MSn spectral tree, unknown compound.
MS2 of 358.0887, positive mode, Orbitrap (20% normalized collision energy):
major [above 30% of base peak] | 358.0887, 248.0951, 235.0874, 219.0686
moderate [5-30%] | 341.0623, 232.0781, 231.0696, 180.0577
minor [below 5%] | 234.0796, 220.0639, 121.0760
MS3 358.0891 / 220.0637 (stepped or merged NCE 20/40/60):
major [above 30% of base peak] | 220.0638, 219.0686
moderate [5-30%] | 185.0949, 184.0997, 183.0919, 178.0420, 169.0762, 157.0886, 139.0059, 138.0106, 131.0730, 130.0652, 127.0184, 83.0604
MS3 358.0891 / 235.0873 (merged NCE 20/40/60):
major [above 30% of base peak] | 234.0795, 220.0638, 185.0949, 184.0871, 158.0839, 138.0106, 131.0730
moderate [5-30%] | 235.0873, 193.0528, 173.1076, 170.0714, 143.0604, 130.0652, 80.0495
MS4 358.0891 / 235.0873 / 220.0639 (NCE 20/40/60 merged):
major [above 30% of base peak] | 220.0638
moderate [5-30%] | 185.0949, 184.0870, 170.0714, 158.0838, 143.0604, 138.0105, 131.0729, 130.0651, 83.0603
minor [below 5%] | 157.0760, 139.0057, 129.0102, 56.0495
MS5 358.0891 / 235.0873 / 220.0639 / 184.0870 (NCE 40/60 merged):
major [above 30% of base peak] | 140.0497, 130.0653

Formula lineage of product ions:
C17H17ClN5S+, minus C6H6N2S gives C11H11ClN3+
C17H17ClN5S+, minus C5H3N2S gives C12H14ClN3+, minus CH3 gives C11H11ClN3+, minus ClH gives C11H10N3+
1. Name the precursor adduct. [M+H]+
2. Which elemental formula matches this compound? C17H16ClN5S
3. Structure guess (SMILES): CC(C)c1c(NCc2nc(C#N)cs2)cnn1-c1ccccc1Cl
4. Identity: 2-({[1-(2-chlorophenyl)-5-(propan-2-yl)-1H-pyrazol-4-yl]amino}methyl)-1,3-thiazole-4-carbonitrile
